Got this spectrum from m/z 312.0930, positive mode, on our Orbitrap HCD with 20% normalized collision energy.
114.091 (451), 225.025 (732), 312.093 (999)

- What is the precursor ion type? [M+H]+
- Which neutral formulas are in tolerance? C14H18ClN3OS (-0.6 ppm), C12H20ClFNO3P (+1.2 ppm), C11H16ClF2N3O3 (+2.9 ppm), C10H19FN3O3PS (-3.7 ppm), C16H19Cl2NO (+4.4 ppm); 25 CHNOPSFCl formulas within 5 ppm
- Candidate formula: C14H18ClN3OS
- Precursor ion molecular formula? C14H19ClN3OS+
- Peak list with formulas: 225.025 C10H10ClN2S+, 114.091 C6H12NO+
- Compound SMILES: Cc1cc(Cl)cc2sc(NCCN3CCOCC3)nc12
